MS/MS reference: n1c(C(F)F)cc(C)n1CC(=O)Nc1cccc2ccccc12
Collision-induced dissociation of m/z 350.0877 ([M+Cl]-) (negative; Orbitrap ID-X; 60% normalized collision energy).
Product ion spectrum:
(105.045, 96)
(111.036, 47)
(125.051, 1000)
(131.042, 90)
(142.065, 159)
(145.057, 134)
(151.030, 128)
(171.036, 52)
